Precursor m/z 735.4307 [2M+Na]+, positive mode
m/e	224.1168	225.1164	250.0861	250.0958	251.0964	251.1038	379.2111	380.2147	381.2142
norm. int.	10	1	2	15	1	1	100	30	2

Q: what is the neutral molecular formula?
C20H28N4O2
For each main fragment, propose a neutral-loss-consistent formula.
379.2111 C20H28N4NaO2+, 250.0958 C13H13N3NaO+, 224.1168 C12H15N3Na+
Total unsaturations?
9
Structure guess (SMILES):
Cc1cc(C)cc(-n2nc(NC(=O)NC(C)C3CCOCC3)cc2C)c1
Instrument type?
Bruker timsTOF Pro 2
Collision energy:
60 eV
CCS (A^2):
275.1
